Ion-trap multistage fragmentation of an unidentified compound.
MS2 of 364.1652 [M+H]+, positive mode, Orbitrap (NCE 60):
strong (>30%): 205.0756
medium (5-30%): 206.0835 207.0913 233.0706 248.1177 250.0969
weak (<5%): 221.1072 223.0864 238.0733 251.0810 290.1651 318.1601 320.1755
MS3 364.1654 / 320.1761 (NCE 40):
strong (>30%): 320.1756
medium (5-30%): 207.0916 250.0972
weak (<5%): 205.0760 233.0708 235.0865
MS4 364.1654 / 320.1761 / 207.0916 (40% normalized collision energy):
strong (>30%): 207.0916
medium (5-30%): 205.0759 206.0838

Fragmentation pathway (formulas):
C21H22N3O3+, minus CO2 gives C20H22N3O+, minus C6H11NO gives C14H11N2+
Q: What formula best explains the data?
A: C21H21N3O3
Q: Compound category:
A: Organic acids and derivatives > Carboxylic acids and derivatives > Amino acids, peptides, and analogues
Q: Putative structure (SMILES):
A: CC(C)CC(NC(=O)c1cc(-c2ccccn2)nc2ccccc12)C(=O)O
Q: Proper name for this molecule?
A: (S)-4-methyl-2-(2-(pyridin-2-yl)quinoline-4-carboxamido)pentanoic acid
